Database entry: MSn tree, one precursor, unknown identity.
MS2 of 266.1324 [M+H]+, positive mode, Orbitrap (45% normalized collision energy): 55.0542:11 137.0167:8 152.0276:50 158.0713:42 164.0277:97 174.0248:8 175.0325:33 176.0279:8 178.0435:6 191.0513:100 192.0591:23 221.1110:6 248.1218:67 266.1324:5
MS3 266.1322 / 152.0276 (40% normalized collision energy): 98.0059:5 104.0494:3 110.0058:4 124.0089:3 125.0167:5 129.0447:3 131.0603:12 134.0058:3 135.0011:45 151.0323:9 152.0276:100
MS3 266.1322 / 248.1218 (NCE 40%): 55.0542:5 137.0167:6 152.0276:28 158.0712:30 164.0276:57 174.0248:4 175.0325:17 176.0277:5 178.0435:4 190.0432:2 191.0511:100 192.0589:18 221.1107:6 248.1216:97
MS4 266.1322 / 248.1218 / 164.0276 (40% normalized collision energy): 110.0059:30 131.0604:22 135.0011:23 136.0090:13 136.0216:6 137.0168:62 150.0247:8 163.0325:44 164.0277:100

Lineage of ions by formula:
C13H20N3OS+, minus C7H14O gives C6H6N3S+
C13H20N3OS+, minus H2O gives C13H18N3S+, minus C6H12 gives C7H6N3S+
{"formula": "C13H19N3OS", "smiles": "CC(C)(C)CC(O)CNc1ncnc2ccsc12"}
